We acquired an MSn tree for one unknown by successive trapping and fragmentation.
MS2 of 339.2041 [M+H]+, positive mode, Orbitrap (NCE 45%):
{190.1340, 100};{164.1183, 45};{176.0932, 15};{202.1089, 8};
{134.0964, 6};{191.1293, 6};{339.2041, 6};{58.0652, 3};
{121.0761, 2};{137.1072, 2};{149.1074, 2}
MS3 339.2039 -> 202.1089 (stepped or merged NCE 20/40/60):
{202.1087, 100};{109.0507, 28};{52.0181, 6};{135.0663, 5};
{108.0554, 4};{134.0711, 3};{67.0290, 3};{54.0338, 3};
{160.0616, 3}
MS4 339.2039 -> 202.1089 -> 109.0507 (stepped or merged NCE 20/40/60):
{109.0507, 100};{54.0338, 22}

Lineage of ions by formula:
C17H23N8+ -(C7H11N3)-> C10H12N5+
Formula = C17H22N8
Smiles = Cc1cc(N2CCN(c3nc(C)nc(C)c3C)CC2)n2ncnc2n1
